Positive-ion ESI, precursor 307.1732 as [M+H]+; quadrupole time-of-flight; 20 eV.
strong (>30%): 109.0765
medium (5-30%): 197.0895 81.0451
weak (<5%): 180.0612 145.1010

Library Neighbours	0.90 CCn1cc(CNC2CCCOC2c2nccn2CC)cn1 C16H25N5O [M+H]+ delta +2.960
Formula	C16H20F2N4
Fragments	197.0895 C10H11F2N2+, 109.0765 C6H9N2+, 81.0451 C4H5N2+
Rdbe	8
Smiles	CCn1cc(CNC2CCN(c3c(F)cccc3F)C2)cn1
